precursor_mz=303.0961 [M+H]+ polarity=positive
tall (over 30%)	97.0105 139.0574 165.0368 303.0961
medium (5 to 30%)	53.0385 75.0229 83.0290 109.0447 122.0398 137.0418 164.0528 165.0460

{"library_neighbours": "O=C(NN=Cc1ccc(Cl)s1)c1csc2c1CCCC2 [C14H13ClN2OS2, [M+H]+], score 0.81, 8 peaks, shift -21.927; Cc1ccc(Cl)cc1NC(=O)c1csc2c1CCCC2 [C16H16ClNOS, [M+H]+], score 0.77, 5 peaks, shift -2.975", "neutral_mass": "302.0889", "formula": "C16H15FN2OS", "smiles": "O=C(NN=Cc1cccc(F)c1)c1csc2c1CCCC2", "instrument": "Orbitrap ID-X, MSn scans merged into one pseudo-MS2", "collision_energy": "merged NCE 20/30/40/60"}
